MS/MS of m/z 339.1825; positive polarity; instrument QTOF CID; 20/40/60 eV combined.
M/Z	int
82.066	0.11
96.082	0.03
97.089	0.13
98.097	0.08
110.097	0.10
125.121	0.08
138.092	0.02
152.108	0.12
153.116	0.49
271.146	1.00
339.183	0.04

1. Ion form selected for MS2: [M+H]+
2. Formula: C19H22N4O2
3. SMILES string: CC(Oc1cccc(C#N)c1)C(=O)N1CCCCC1Cn1cccn1
